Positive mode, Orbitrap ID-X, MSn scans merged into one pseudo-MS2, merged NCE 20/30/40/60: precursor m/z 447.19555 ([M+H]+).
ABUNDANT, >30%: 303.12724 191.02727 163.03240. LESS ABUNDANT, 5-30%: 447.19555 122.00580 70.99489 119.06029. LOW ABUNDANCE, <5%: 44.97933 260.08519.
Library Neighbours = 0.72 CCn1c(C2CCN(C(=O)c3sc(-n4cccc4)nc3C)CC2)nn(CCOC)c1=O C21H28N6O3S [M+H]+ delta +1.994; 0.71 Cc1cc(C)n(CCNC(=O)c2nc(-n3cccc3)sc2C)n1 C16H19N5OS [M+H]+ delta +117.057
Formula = C24H26N6OS
Fragments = 303.12724 C15H19N4OS+, 191.02727 C9H7N2OS+, 163.03240 C8H7N2S+, 119.06029 C7H7N2+
Groups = amide, tertiary amine, benzene ring, piperazine, imidazole, thiazole
Smiles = Cc1nc(-n2cccc2)sc1C(=O)N1CCN(CCn2ccnc2-c2ccccc2)CC1
